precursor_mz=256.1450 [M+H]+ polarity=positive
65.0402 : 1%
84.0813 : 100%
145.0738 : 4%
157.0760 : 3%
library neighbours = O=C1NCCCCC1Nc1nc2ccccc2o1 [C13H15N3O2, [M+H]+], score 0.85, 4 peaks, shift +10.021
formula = C15H17N3O
fragments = 84.0813 C5H10N+
smiles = O=C(CN1CCCC1)Nc1cnc2ccccc2c1
instrument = Bruker timsTOF Pro 2
collision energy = 40 eV
ccs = 165.7
